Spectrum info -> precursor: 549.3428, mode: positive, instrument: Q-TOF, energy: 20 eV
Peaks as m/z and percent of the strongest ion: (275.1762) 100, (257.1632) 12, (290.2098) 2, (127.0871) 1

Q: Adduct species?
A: [2M+H]+
Q: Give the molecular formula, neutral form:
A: C16H22N2O2
Q: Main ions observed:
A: 275.1762 C16H23N2O2+; 257.1632 C16H21N2O+
Q: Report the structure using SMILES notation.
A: CC(C)(C#N)CC(=O)NCC(CCO)c1ccccc1
